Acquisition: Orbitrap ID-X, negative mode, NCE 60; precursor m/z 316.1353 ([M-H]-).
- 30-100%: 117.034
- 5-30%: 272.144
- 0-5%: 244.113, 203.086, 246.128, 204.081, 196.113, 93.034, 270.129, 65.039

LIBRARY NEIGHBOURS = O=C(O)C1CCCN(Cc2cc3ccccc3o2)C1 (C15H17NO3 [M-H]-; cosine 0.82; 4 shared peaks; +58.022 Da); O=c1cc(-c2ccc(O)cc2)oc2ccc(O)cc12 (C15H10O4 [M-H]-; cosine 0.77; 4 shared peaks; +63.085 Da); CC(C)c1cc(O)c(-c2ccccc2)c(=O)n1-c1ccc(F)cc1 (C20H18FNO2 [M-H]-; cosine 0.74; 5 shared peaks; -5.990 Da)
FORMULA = C21H19NO2
FRAGMENTS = 272.144 C20H18N-; 244.113 C18H14N-
SMILES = n1(-c2ccccc2)c2c(c(O)c(-c3ccccc3)c1=O)CCCC2
